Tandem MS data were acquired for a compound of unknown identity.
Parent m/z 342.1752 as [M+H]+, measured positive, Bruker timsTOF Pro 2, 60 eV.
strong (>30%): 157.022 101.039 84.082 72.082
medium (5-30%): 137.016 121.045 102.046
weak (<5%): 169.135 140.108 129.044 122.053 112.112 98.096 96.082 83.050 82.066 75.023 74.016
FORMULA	C17H25ClFN3O
GROUPS	tertiary amine, urea, benzene ring, pyrrolidine, aryl fluoride, aryl chloride
SMILES	CCN(C)CC1CCN(C(=O)NCCc2c(F)cccc2Cl)C1
